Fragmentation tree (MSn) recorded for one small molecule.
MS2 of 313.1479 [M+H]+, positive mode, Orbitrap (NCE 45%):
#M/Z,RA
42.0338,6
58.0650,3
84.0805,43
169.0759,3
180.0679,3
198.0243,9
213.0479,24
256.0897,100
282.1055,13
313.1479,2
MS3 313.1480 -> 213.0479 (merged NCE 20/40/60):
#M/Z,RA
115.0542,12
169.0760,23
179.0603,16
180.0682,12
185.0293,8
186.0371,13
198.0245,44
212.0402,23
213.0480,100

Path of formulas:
C17H21N4S+ -(C5H12N2)-> C12H9N2S+
What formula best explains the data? C17H20N4S. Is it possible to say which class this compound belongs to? Organoheterocyclic compounds / Benzodiazepines. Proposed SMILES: C1CN(C2=Nc3ccccc3Nc3sc(C)cc32)CCN1C. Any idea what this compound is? olanzapine.
